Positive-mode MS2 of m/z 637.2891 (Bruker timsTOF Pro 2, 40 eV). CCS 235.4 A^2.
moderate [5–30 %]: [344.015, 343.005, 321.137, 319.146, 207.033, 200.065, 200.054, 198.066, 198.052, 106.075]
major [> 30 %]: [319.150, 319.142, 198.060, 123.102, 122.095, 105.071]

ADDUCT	[2M+H]+
FORMULA	C17H22N2O2S
SMILES	CNS(=O)(=O)c1cccc(C(C)NCc2cccc(C)c2)c1
